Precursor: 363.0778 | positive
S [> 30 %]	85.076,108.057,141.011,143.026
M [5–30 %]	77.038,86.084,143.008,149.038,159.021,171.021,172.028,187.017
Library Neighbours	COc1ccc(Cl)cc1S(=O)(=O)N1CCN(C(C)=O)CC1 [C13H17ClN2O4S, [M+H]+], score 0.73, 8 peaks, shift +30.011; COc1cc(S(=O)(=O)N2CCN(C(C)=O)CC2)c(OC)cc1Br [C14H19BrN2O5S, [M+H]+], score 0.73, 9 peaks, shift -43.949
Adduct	[M+H]+
Formula	C14H19ClN2O5S
Fragments	143.026 C7H8ClO+; 141.011 C7H6ClO+; 85.076 C4H9N2+
Rdbe	6
Smiles	COc1cc(S(=O)(=O)N2CCN(C(C)=O)CC2)c(OC)cc1Cl
Instrument	Bruker timsTOF Pro 2
Collision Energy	40 eV
Ccs	182.1
